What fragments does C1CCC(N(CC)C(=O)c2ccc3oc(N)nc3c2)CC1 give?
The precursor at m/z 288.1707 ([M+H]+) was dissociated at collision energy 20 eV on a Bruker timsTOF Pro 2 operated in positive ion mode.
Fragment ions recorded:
135.0562 ... 17 <C7H7N2O+>
161.0352 ... 17 <C8H5N2O2+>
188.0826 ... 4 <C10H10N3O+>
206.0930 ... 87 <C10H12N3O2+>
288.1713 ... 100 <C16H22N3O2+>
